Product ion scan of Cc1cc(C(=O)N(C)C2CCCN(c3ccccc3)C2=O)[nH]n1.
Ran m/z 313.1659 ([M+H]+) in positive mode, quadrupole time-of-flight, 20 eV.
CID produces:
strong (>30%): 146.0972 205.1343 313.1667
medium (5-30%): 109.0398 149.0713
weak (<5%): 192.1145 295.1563
